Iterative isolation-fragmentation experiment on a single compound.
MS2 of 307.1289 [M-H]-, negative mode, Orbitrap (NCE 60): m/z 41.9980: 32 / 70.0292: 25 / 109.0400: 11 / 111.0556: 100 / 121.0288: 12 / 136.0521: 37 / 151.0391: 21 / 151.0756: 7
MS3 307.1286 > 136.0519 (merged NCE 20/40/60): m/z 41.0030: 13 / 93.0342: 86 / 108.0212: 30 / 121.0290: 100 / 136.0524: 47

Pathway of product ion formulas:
C15H19N2O5- -(C7H11N2O3)-> C8H8O2-
Formula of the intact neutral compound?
C15H20N2O5
Resolved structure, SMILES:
COc1cc(CN2CCNC(=O)C2CC(=O)O)cc(OC)c1
